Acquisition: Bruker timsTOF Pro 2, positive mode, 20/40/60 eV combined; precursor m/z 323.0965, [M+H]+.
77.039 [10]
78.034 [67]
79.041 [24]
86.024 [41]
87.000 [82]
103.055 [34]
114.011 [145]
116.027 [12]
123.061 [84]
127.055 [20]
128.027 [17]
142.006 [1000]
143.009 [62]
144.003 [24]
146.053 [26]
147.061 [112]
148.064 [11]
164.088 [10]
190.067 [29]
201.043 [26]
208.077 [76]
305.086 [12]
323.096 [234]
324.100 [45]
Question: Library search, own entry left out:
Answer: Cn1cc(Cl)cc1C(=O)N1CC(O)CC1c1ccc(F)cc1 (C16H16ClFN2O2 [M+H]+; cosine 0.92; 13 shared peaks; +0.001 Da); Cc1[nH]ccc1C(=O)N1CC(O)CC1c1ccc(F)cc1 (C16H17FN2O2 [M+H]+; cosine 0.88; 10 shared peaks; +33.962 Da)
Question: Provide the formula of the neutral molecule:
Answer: C16H16ClFN2O2
Question: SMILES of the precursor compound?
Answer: c1cc(F)cc(C2CC(O)CN2C(=O)c2cc(Cl)cn2C)c1
